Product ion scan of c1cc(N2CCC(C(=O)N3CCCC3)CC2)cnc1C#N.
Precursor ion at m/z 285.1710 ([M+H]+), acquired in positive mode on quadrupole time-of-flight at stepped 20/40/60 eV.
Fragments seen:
STRONG: m/z 186.1031 [C11H12N3+], 214.0982 [C12H12N3O+], 285.1716 [C16H21N4O+]
MEDIUM: m/z 72.0815 [C4H10N+], 103.0297 [C6H3N2+], 130.0404 [C7H4N3+], 132.0561 [C7H6N3+], 158.0723 [C9H8N3+], 184.0873 [C11H10N3+], 196.0873 [C12H10N3+]
WEAK: m/z 144.0587, 157.0661, 166.1231 [C10H16NO+], 170.0723 [C10H8N3+], 186.0667 [C10H8N3O+]
CCS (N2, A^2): 173.2
